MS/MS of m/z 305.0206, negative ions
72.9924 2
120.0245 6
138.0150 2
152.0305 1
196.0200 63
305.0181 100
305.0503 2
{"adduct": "[M-H]-", "candidate_formulas": "C6H10ClF3N6OS (+0.4 ppm), C14H8F2N2O2S (+1.4 ppm), C9H11F5N2S2 (-1.7 ppm), C9H9ClF2N6S (+4.2 ppm); 42 CHNOPSFCl formulas within 5 ppm", "formula": "C14H8F2N2O2S", "rdbe": "11", "smiles": "O=C(Nc1cc(-c2ccsc2)no1)c1ccc(F)c(F)c1", "instrument": "Orbitrap ID-X", "collision_energy": "20% (normalized)"}
